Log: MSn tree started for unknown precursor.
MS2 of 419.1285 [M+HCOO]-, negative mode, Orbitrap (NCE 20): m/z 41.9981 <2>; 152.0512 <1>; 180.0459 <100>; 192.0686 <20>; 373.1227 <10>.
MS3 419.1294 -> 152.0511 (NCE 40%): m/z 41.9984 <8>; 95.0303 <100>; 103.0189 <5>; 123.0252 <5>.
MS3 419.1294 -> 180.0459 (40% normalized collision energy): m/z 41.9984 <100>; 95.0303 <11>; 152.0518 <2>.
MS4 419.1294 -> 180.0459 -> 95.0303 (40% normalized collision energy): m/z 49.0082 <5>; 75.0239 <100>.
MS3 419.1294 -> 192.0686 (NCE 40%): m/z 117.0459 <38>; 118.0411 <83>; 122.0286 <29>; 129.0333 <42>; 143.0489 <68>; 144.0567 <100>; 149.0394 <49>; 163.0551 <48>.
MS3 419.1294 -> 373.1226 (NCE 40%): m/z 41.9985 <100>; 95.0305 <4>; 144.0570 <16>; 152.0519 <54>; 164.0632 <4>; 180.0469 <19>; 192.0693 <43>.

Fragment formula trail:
C18H17F2N6O4- -(C10H10FNO4)-> C8H7FN5-
C18H17F2N6O4- -(CH2O2)-> C17H15F2N6O2-
1. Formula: C17H16F2N6O2
2. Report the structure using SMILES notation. Cc1nnnn1-c1cc(NC(=O)NCC(O)c2ccc(F)cc2)ccc1F
